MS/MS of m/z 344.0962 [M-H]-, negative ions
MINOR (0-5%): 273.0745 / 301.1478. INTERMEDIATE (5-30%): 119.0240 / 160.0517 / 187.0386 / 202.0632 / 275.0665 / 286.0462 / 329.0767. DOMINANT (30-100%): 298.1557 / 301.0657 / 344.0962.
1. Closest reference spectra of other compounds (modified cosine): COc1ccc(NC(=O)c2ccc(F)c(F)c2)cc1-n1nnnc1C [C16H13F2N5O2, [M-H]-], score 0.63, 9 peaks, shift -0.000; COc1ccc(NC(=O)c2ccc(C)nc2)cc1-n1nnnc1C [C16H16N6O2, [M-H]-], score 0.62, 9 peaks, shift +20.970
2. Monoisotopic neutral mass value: 345.1037
3. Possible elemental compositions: C16H13F2N5O2 (-0.7 ppm), C12H20N5O3PS (+3.0 ppm), C12H21F2NO6S (-6.6 ppm), C14H21ClN3O3P (+7.4 ppm), C12H19ClF3N3O3 (-9.4 ppm); 73 CHNOPSFCl formulas within 10 ppm
4. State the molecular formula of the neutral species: C16H13F2N5O2
5. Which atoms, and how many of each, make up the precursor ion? C16H12F2N5O2-
6. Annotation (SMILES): COc1ccc(NC(=O)c2cc(F)cc(F)c2)cc1-n1nnnc1C
7. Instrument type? Bruker timsTOF Pro 2
8. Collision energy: 20 eV
9. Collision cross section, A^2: 255.6
